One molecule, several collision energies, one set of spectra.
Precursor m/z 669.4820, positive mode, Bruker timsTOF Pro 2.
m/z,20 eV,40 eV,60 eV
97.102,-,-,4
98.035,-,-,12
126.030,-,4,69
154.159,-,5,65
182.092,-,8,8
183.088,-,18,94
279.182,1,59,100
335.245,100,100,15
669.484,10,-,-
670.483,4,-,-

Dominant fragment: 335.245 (C18H31N4O2+) at low energy, 279.182 (C14H23N4O2+) at high energy.
{"adduct": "[2M+H]+", "fragments": "335.245 C18H31N4O2+, 279.182 C14H23N4O2+, 183.088 C7H11N4O2+, 154.159 C10H20N+, 126.030 C4H4N3O2+, 98.035 C3H4N3O+", "formula": "C18H30N4O2", "smiles": "CC1CCC(N(C(=O)Cn2cnn(C(C)(C)C)c2=O)C2CC2)CC1", "name": "2-(1-tert-butyl-5-oxo-4,5-dihydro-1H-1,2,4-triazol-4-yl)-N-cyclopropyl-N-(4-methylcyclohexyl)acetamide"}
